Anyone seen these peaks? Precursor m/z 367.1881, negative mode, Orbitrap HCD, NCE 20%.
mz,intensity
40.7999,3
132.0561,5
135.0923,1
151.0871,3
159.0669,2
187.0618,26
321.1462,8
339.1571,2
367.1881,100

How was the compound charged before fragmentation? [M-H]-
Exact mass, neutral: 368.1961
Anyone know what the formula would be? C19H24N6O2
Loss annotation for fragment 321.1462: C2H6O
Best-matching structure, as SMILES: CCn1nc2c(c1C(=O)NCc1nnc3ccc(C)cn13)CC(C)OC2C
